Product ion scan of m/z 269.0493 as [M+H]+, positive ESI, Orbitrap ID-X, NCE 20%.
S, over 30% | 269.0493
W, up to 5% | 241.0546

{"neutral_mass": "268.0419", "precursor_ion": "C13H9N4OS+", "formula": "C13H8N4OS", "rdbe": "12", "class": "Organoheterocyclic compounds / Benzothiazoles", "groups": "lactam, benzene ring, imidazole, thiazole", "smiles": "O=C1Nc2ccc3ncsc3c2C1=Cc1cnc[nH]1"}
